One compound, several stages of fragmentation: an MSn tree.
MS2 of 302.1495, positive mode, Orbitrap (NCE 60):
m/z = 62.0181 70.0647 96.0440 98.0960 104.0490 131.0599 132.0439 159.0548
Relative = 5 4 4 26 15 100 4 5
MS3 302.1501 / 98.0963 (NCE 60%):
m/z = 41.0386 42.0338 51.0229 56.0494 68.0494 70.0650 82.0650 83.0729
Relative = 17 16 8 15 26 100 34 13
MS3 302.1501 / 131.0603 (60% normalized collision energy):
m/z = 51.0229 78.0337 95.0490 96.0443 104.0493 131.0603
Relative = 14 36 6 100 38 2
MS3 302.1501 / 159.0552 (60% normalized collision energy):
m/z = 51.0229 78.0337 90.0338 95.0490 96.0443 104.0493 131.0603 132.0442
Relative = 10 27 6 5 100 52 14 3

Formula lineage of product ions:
C16H20N3O3+, minus C10H8N2O3 gives C6H12N+
C16H20N3O3+, minus C8H13NO3 gives C8H7N2+
C16H20N3O3+, minus C7H13NO2 gives C9H7N2O+
adduct	[M+H]+
formula	C16H19N3O3
smiles	CC1(C(=O)O)CCCN(C(=O)Cc2cnn3ccccc23)C1
